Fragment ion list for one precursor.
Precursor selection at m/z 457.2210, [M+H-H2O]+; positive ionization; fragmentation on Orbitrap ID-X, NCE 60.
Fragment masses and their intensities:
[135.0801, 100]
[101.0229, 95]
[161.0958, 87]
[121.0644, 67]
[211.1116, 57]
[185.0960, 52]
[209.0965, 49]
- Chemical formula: C26H34O8
- What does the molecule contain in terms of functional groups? carboxylic acid; ester; ketone; alcohol; steroid-type tetracycle
- SMILES: CC1CC2C(C(O)CC3(C)C2CCC3(O)C(=O)COC(=O)CCC(=O)O)C2(C)C=CC(=O)C=C12
- Name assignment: Methylprednisolone hemisuccinate
